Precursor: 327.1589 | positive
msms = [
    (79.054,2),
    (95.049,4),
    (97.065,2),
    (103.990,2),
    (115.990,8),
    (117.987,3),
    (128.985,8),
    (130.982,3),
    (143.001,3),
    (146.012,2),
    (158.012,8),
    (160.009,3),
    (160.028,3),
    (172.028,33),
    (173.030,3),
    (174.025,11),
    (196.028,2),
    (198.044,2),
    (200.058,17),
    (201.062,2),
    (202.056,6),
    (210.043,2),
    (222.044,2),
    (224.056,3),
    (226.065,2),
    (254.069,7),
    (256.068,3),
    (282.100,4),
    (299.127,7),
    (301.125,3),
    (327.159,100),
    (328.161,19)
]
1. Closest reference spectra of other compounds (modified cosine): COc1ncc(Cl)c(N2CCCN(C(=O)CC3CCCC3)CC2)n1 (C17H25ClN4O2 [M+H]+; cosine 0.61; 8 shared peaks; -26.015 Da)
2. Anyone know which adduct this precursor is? [M+H]+
3. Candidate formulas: C18H24F2OS (+0.1 ppm), C15H23ClN4O2 (+2.1 ppm), C15H25F3O2S (-3.4 ppm), C14H24F2O6 (-7.6 ppm); 43 CHNOPSFCl formulas within 10 ppm
4. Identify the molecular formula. C15H23ClN4O2
5. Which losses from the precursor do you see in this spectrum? C2H4 (ethylene) to 299.127; C2H7N (dimethylamine or ethylamine) to 282.100
6. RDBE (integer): 6
7. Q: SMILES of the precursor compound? CCOc1nc(N2CC3COCC3(CN(C)C)C2)ncc1Cl
8. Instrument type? Bruker timsTOF Pro 2
9. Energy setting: 20/40/60 eV combined
10. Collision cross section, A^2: 175.9
